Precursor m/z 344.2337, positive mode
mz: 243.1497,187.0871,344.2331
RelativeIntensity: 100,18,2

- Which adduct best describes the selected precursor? [M+H]+
- What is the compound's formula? C20H29N3O2
- Which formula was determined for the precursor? C20H30N3O2+
- Top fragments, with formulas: 243.1497 C15H19N2O+; 187.0871 C11H11N2O+
- Seeing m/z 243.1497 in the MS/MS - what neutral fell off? C5H11NO
- Substructure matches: alcohol; methoxy; secondary amine; benzene ring; pyrazole
- Library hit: (1R,3S)-3-({[1-tert-butyl-3-(3-methoxyphenyl)-1H-pyrazol-4-yl]methyl}amino)cyclopentan-1-ol
- SMILES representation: COc1cccc(-c2nn(C(C)(C)C)cc2CNC2CCC(O)C2)c1
- Instrument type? Bruker timsTOF Pro 2
- CE: 20 eV
- CCS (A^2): 189.7
